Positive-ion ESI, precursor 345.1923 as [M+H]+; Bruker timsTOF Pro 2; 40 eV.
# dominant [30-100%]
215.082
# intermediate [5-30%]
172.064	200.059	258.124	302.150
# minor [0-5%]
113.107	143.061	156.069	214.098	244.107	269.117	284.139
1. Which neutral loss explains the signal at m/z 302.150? C2H5N
2. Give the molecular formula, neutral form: C18H24N4O3
3. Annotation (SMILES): COc1ccc(C)cc1-n1ccc(C(=O)N2CCN(CCO)CC2)n1
